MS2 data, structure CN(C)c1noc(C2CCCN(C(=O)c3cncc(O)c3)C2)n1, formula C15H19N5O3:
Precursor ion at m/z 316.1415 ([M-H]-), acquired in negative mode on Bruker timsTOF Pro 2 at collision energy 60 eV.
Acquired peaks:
93.0222  30, 94.0298  25, 95.0256  22, 119.0243  16, 150.0671  100, 173.0352  16, 201.0676  35, 203.0832  60
